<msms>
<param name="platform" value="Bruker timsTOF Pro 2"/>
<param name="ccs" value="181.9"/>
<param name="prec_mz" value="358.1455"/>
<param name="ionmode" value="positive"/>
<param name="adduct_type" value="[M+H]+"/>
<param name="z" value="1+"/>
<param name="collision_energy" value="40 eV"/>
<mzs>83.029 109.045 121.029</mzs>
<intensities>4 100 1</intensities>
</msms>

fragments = 109.045 C7H6F+
formula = C20H20FNO4
rdbe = 11
smiles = O=C(O)C1CCN(C(=O)c2ccccc2OCc2ccc(F)cc2)CC1
